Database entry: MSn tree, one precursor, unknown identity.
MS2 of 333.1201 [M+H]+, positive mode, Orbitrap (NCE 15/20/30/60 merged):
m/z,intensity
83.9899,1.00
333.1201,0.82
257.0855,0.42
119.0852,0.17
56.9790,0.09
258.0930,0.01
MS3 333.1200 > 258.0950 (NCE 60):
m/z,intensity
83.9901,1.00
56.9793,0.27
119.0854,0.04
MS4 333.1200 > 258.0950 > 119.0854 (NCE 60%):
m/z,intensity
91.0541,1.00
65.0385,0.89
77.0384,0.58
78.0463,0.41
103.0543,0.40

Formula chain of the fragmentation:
C16H21N4S2+ -(C3H7S)-> C13H14N4S+ -(C4H3N4S)-> C9H11+
1. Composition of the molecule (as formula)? C16H20N4S2
2. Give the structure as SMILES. CCCSCc1nnc2sc(Cc3ccc(C)c(C)c3)nn12
